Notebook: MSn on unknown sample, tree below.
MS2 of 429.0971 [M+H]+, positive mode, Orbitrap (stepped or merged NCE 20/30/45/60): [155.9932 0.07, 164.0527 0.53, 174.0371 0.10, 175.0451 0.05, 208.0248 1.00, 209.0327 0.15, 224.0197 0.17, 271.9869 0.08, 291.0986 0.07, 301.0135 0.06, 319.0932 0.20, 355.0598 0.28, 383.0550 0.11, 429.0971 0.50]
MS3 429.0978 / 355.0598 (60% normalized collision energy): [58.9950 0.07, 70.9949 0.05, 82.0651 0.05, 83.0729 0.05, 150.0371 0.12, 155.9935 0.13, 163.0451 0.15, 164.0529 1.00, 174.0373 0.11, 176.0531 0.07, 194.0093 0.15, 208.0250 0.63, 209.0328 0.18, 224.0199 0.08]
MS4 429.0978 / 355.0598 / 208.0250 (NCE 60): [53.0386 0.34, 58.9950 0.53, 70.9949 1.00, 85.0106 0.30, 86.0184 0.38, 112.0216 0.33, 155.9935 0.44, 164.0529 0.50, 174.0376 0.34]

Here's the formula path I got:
C18H25N2O4S3+, minus C3H6O2 gives C15H19N2O2S3+, minus C5H9NO2S gives C10H10NS2+
1. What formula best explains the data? C18H24N2O4S3
2. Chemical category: Piperidines / Piperidinecarboxylic acids and derivatives
3. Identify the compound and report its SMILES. CCOC(=O)C1CCCN(S(=O)(=O)c2cc(-c3nc(C)c(C)s3)sc2C)C1
4. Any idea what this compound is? ETHYL 1-{[5-(4,5-DIMETHYL-1,3-THIAZOL-2-YL)-2-METHYLTHIOPHEN-3-YL]SULFONYL}PIPERIDINE-3-CARBOXYLATE
